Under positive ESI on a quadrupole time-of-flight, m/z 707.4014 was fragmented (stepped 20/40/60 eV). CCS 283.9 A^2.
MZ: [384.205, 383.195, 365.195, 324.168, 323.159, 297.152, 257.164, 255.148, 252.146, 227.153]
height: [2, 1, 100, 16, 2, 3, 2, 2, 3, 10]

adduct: [2M+Na]+
formula: C19H26N4O2
precursor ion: C38H52N8NaO4+
fragments: 365.195 C19H26N4NaO2+; 227.153 C13H20N2Na+
smiles: c1(NC(=O)N2CCN(Cc3ccccc3)C(C)(C)C2)c(C)noc1C
name: 4-benzyl-N-(3,5-dimethyl-1,2-oxazol-4-yl)-3,3-dimethylpiperazine-1-carboxamide
